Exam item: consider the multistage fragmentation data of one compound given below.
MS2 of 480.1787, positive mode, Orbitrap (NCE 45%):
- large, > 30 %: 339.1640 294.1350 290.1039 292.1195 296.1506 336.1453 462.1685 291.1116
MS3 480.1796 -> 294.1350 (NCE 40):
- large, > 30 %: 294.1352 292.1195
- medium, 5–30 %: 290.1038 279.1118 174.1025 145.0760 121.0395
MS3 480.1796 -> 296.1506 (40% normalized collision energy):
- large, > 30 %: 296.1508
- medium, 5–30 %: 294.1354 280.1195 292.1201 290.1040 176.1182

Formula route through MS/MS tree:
C25H27ClN5O3+ -(C9H11ClO2)-> C16H16N5O+
C25H27ClN5O3+ -(C9H9ClO2)-> C16H18N5O+
Question: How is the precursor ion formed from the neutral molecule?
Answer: [M+H]+
Question: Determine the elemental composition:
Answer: C25H26ClN5O3
Question: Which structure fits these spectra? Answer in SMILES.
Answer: Cc1cc(N2CCOCC2)cc2[nH]c(-c3c(NCC(O)c4cccc(Cl)c4)cc[nH]c3=O)nc12
